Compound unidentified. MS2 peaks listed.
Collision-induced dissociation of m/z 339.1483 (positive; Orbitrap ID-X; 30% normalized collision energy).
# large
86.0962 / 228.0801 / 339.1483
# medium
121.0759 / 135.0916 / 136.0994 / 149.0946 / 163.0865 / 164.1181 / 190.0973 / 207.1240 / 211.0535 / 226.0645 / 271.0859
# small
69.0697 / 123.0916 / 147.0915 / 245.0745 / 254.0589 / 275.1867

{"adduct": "[M+H]+", "precursor_ion": "C15H23N4O3S+", "formula": "C15H22N4O3S", "rdbe": "7", "smiles": "Cc1cc2c(cc1NC(=O)NC1CCCC1)N(C)S(=O)(=O)N2C"}
